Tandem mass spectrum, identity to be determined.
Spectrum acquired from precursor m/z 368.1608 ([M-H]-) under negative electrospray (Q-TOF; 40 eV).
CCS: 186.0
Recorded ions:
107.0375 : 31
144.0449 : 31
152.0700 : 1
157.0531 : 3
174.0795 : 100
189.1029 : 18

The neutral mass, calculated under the [M-H]- assumption, is 368.1608 + 1.0073 = 369.1681 Da.
Mass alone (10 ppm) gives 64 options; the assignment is C20H23N3O4, error -2.1 ppm, RDBE 11.
Assigned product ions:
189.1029 C11H13N2O-, loss of C9H9NO3
157.0531 C10H7NO-, loss of C10H15N2O3
144.0449 C9H6NO-, loss of C11H16N2O3
107.0375 C6H5NO-, loss of C14H17N2O3
Give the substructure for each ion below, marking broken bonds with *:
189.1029 *NCCc1c[nH]c2ccc(OC)cc12
157.0531 *CCc1c[nH]c2ccc(O*)cc12
144.0449 *c1c[nH]c2ccc(OC)cc12
107.0375 *Nc1ccc(O*)cc1
Verdict: c12ccc(OC)cc1c(CCNC(=O)Nc1ccc(OCOC)cc1)c[nH]2 (formula C20H23N3O4).
